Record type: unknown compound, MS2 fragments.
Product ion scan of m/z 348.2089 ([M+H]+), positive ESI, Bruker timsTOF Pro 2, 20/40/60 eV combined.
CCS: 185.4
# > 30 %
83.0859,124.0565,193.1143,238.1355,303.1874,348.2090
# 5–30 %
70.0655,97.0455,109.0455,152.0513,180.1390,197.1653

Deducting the [M+H]+ adduct from the precursor gives 348.2089 - 1.0073 = 347.2016 Da.
29 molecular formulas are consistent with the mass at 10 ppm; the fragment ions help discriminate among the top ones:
C10H28F2N7O2P +1.7 ppm, 92%
C19H26FN3O2 +2.1 ppm, 100%
C17H31FNO3P -2.7 ppm, 79%
C12H23F2N9O +6.5 ppm, 87%
C17H25F4N3 +9.1 ppm, 77%
Fragment-based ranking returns C19H26FN3O2; error = +2.1 ppm, RDBE = 8.
Main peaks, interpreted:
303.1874 C18H24FN2O+, loss of formamide (or NH3 + CO) (CH3NO)
238.1355 C12H17FN3O+, loss of C7H10O
193.1143 C11H14FN2+, loss of C8H13NO2
124.0565 C7H7FN+, loss of C12H20N2O2
83.0859 C6H11+, loss of C13H16FN3O2
Which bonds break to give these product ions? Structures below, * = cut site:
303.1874 *C(NC1CCN(C(=O)C2CCCCC2)C1)c1ccc(F)cc1
238.1355 *N1CCC(NC(C(N)=O)c2ccc(F)cc2)C1
193.1143 *C(NC1CCN(*)C1)c1ccc(F)cc1
124.0565 *NC(*)c1ccc(F)cc1
Name: 2-[(1-cyclohexanecarbonylpyrrolidin-3-yl)amino]-2-(4-fluorophenyl)acetamide; Formula: C19H26FN3O2; SMILES: NC(=O)C(NC1CCN(C(=O)C2CCCCC2)C1)c1ccc(F)cc1
